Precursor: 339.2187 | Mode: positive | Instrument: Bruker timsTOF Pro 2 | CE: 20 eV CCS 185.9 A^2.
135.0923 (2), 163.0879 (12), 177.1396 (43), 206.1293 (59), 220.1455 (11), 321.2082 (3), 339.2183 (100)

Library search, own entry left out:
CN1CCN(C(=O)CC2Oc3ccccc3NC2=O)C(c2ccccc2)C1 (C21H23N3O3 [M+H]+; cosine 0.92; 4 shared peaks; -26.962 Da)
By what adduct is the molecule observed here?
[M+H]+
Neutral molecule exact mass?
338.2107
Formulas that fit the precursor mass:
C17H35FOS2 (+0.3 ppm), C17H27FN4O2 (-1.1 ppm), C20H26N4O (+2.3 ppm), C10H27FN10S (-3.2 ppm), C18H36Cl2O (-8.6 ppm); 24 CHNOPSFCl formulas within 10 ppm
What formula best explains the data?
C20H26N4O
Q: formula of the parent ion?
C20H27N4O+
Which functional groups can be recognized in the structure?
amide; tertiary amine; benzene ring; piperazine; pyrazole
Canonical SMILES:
CN1CCN(C(=O)Cc2n[nH]c3c2CCCC3)C(c2ccccc2)C1
